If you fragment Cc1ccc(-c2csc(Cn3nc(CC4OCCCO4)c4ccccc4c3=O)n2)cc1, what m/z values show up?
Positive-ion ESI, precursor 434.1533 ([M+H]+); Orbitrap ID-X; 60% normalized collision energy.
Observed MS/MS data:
59.049   0.07 <C3H7O+>
87.044   0.32 <C4H7O2+>
146.060   0.06
147.026   0.03
148.034   1.00
161.042   0.04
188.053   0.71 <C11H10NS+>
